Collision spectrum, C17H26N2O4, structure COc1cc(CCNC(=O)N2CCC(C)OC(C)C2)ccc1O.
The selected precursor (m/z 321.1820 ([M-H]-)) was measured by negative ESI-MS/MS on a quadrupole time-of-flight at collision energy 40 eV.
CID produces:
m/z (Th), abundance [%], assignment
122.0371, 100, C7H6O2-
121.0292, 73, C7H5O2-
306.1597, 52, C16H22N2O4-
134.0374, 13, C8H6O2-
177.0423, 7, C9H7NO3-
93.0359, 5, C6H5O-
Collision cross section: 176.1
